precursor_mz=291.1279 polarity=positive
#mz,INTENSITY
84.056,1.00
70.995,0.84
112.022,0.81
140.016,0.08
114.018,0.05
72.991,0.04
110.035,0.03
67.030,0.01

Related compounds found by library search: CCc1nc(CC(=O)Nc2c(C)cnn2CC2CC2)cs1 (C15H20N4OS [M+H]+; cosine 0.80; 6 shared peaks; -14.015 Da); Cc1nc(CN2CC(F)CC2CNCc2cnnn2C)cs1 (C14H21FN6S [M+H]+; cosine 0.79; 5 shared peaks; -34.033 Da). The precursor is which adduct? [M+H]+. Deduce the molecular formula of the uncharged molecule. C14H18N4OS. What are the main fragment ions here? 140.016 C6H6NOS+; 112.022 C5H6NS+; 84.056 C3H6N3+. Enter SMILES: C1CCCC1n1nccc1NC(=O)Cc1csc(C)n1. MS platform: Bruker timsTOF Pro 2. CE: 60 eV. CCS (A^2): 165.7.
